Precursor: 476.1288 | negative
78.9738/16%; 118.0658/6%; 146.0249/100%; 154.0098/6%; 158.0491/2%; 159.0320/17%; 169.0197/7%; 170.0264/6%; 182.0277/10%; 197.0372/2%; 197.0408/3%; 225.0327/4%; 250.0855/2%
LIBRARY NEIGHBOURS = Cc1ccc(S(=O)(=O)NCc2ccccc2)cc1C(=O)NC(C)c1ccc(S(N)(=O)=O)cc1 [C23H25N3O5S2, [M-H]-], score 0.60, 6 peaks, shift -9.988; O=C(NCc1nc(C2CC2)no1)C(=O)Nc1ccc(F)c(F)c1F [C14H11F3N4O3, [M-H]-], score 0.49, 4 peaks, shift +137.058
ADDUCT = [M-H]-
FORMULA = C25H23N3O5S
FRAGMENTS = 182.0277 C8H8NO2S-; 146.0249 C8H4NO2-; 78.9738 HNO2S-
SMILES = NS(=O)(=O)c1ccc(CCNC(=O)C(Cc2ccccc2)N2C(=O)c3ccccc3C2=O)cc1
NAME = 2-(1,3-dioxo-2,3-dihydro-1H-isoindol-2-yl)-3-phenyl-N-[2-(4-sulfamoylphenyl)ethyl]propanamide
INSTRUMENT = Bruker timsTOF Pro 2
COLLISION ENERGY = 60 eV
CCS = 208.1
